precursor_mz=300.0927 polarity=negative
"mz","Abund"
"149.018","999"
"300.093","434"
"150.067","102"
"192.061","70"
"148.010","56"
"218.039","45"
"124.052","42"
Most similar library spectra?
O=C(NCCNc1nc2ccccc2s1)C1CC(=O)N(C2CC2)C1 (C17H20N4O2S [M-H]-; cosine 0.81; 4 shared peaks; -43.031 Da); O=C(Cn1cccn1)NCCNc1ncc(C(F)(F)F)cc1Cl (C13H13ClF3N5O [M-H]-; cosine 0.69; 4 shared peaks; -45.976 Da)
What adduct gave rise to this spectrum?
[M-H]-
What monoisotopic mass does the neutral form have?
301.0997
Formulas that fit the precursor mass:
C14H15N5OS (+0.8 ppm), C8H17F2N5O3S (-6.8 ppm), C10H21ClFN3O2S (-9.1 ppm), C8H15ClF3N7 (-9.9 ppm); 36 CHNOPSFCl formulas within 10 ppm
Assigned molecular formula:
C14H15N5OS
Formula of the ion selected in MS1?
C14H14N5OS-
What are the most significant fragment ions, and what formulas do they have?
192.061 C9H10N3S-, 150.067 C7H8N3O-, 149.018 C7H5N2S-
Structural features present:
amide; benzene ring; pyrazole; thiazole
Structural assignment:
Cc1cc(C(=O)NCCNc2nc3ccccc3s2)[nH]n1
Instrument:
Bruker timsTOF Pro 2
Which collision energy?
stepped 20/40/60 eV
CCS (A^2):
168.4
